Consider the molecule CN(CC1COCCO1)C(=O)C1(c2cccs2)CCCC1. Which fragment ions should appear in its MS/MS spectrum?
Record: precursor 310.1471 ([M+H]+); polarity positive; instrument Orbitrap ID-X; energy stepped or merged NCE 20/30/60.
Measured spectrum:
ions = [(310.147,20,"C16H24NO3S+"),(152.062,15),(151.057,100,"C9H11S+"),(142.041,2),(132.102,6,"C6H14NO2+"),(124.030,7),(97.010,44,"C5H5S+"),(67.054,19,"C5H7+")]
